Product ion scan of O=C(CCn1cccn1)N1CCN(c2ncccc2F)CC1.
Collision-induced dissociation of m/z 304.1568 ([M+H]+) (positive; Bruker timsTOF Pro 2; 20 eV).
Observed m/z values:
strong (>30%): 123.056 [C6H7N2O+] 236.120 [C12H15FN3O+]
medium (5-30%): 182.109 [C9H13FN3+] 304.158 [C15H19FN5O+]
weak (<5%): 98.061 [C5H8NO+] 193.078 [C10H10FN2O+]
